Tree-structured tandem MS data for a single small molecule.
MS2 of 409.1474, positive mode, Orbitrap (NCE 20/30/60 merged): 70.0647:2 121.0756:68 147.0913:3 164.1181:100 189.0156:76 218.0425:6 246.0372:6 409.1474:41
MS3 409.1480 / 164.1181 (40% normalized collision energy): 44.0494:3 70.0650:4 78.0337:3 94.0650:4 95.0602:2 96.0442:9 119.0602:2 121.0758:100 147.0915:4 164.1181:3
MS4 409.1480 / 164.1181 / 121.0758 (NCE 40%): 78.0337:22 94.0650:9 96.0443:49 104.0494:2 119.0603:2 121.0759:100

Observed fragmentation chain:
C19H20F3N4O3+, minus C10H6F3NO3 gives C9H14N3+, minus C2H5N gives C7H9N2+
1. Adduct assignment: [M+H]+
2. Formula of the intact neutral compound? C19H19F3N4O3
3. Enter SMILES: O=C(NCC(=O)N1CCN(c2ccccn2)CC1)c1ccc(OC(F)(F)F)cc1
4. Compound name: N-{2-OXO-2-[4-(PYRIDIN-2-YL)PIPERAZIN-1-YL]ETHYL}-4-(TRIFLUOROMETHOXY)BENZAMIDE
